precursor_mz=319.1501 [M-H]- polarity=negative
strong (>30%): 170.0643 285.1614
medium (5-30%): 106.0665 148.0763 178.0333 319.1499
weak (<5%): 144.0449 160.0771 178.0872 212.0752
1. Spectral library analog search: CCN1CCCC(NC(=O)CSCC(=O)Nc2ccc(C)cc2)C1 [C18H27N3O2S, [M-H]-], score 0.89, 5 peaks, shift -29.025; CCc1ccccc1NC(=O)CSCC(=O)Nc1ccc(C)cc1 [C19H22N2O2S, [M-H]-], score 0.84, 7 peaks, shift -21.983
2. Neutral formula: C17H24N2O2S
3. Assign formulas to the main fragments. 178.0333 C9H8NOS-; 170.0643 C8H12NOS-; 106.0665 C7H8N-
4. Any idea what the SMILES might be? c1cc(C)ccc1NC(=O)CSCC(=O)NC1CCCC1C
5. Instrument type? Bruker timsTOF Pro 2
6. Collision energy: 20 eV
7. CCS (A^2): 178.9
